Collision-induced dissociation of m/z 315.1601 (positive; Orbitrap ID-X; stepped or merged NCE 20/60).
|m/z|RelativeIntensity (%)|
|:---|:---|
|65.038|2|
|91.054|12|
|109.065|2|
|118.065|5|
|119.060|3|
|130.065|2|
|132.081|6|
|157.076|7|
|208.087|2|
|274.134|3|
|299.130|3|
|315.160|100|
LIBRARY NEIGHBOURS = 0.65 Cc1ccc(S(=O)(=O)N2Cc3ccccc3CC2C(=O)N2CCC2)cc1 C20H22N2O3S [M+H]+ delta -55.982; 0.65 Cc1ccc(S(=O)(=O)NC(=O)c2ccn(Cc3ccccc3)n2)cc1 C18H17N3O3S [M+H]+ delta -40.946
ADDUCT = [M+H]+
FORMULA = C20H18N4
FRAGMENTS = 91.054 C7H7+
GROUPS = benzene ring; pyrazole
SMILES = c1(C)ccc(-c2nnc(C)c3nn(-c4ccc(C)cc4)cc23)cc1
